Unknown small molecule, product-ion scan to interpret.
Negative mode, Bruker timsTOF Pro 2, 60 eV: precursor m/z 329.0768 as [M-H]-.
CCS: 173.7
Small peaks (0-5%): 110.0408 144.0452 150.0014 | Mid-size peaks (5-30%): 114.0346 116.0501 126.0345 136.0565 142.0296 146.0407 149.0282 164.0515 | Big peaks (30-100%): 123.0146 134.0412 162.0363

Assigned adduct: [M-H]-. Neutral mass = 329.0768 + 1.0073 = 330.0841 Da.
formula_candidates=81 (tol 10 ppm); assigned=C17H15FN2O2S; error=+0.8 ppm; rdbe=11
What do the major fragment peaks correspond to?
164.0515 C9H7FNO-, loss of C8H7NOS
162.0363 C9H5FNO-, loss of C8H9NOS
149.0282 C8H4FNO-, loss of C9H10NOS
146.0407 C9H5FN-, loss of C8H9NO2S
142.0296 C9H4NO-, loss of C8H10FNOS
136.0565 C8H7FN-, loss of C9H7NO2S
134.0412 C8H5FN-, loss of C9H9NO2S
126.0345 C9H4N-, loss of C8H10FNO2S
123.0146 C6H5NS-, loss of C11H9FNO2
Substructures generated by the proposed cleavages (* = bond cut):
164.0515 *C1CC(=O)Nc2cc(F)ccc21
162.0363 *C1CC(=O)Nc2cc(F)ccc21
149.0282 *CC(=O)Nc1cc(F)ccc1*
142.0296 *c1ccc2c(c1)NC(=O)CC2*
Formula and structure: C17H15FN2O2S; CSc1ccccc1NC(=O)C1CC(=O)Nc2cc(F)ccc21
Stereo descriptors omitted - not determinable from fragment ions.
